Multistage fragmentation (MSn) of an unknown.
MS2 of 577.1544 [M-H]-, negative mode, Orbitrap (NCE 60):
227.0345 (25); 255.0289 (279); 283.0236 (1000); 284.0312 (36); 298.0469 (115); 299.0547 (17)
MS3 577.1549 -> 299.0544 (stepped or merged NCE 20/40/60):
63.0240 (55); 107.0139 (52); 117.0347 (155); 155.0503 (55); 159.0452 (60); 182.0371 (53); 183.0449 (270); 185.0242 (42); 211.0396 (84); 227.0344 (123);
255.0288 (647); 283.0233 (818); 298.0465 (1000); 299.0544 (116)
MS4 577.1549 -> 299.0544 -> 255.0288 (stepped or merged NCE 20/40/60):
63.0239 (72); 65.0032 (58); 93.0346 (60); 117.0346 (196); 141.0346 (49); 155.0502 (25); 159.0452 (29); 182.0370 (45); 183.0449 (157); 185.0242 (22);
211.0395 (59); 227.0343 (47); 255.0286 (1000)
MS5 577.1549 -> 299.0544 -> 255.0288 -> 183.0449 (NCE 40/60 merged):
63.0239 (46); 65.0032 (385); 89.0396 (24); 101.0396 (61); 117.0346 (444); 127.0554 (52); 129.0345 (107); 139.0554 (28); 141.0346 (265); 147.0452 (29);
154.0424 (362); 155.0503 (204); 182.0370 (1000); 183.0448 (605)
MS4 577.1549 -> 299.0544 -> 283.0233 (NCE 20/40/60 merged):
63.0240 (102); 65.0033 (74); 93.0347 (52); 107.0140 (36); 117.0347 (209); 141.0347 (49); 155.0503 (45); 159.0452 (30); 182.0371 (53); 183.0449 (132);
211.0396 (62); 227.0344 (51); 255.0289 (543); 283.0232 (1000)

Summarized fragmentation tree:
C27H29O14- -(C11H18O8)-> C16H11O6- -(C2H4O)-> C14H7O5-
C27H29O14- -(C11H18O8)-> C16H11O6- -(CH4)-> C15H7O6-
{"formula": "C27H30O14", "smiles": "COc1cc(O)c2c(=O)c(OC3OC(CO)C(O)C3OC3OC(C)C(O)C(O)C3O)c(-c3ccc(O)cc3)oc2c1"}
